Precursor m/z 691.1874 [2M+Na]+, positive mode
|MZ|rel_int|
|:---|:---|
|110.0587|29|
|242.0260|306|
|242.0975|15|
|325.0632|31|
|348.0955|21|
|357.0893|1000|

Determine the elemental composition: C16H18N2O4S
Which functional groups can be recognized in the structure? carboxylic acid; amide; methoxy; benzene ring; thiazole
Structure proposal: COCC(C)(NC(=O)c1csc(-c2ccccc2C)n1)C(=O)O
Structure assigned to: 3-methoxy-2-methyl-2-{[2-(2-methylphenyl)-1,3-thiazol-4-yl]formamido}propanoic acid
MS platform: Bruker timsTOF Pro 2
CE: stepped 20/40/60 eV
CCS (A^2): 261.9
